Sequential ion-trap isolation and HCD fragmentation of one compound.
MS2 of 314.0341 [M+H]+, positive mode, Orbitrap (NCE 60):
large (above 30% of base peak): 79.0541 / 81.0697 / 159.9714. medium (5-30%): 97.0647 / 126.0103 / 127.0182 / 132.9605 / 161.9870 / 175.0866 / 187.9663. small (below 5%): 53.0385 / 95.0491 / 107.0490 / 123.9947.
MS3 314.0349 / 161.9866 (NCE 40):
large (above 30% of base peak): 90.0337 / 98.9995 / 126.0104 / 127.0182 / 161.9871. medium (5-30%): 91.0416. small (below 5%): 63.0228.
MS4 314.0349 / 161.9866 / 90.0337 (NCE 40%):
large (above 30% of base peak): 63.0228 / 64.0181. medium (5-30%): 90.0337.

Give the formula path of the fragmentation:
C14H14Cl2NO3+, minus C8H8O3 gives C6H6Cl2N+, minus Cl2H2 gives C6H4N+
{"formula": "C14H13Cl2NO3", "name": "6-[(2,5-dichlorophenyl)carbamoyl]cyclohex-3-ene-1-carboxylic acid", "smiles": "O=C(O)C1CC=CCC1C(=O)Nc1cc(Cl)ccc1Cl"}
